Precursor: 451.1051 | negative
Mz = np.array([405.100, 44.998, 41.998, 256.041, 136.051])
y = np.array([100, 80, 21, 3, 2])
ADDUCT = [M+HCOO]-
CANDIDATE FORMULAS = C19H17F3N4OS (-1.5 ppm), C15H24FN4O2PS2 (+1.6 ppm), C21H15FN4O4 (-2.1 ppm), C14H21ClFN6O3P (-4.0 ppm), C12H22F3N4O4PS (+4.3 ppm); 105 CHNOPSFCl formulas within 5 ppm
FORMULA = C19H17F3N4OS
FRAGMENTS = 405.100 C19H16F3N4OS-, 41.998 CNO-
SMILES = NC(=O)c1cnccc1N1CCC(c2nc3cc(C(F)(F)F)ccc3s2)CC1
INSTRUMENT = Orbitrap ID-X
COLLISION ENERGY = stepped or merged NCE 15/20/60
